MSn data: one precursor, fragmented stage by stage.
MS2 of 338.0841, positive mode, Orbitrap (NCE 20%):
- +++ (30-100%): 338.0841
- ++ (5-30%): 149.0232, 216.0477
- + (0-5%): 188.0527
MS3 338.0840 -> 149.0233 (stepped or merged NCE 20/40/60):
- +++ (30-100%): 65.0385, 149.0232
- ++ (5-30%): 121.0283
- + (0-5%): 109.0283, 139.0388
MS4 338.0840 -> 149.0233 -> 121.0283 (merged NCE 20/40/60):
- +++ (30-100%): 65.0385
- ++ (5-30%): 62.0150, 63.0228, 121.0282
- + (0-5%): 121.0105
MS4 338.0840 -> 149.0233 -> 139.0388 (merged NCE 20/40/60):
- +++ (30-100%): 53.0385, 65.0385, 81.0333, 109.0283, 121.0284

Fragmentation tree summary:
C19H16NO3S+ -(C11H11NS)-> C8H5O3+ -(CO)-> C7H5O2+
1. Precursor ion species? [M+H]+
2. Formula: C19H15NO3S
3. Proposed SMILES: Cc1cc(SCC(=O)c2ccc3c(c2)OCO3)nc2ccccc12
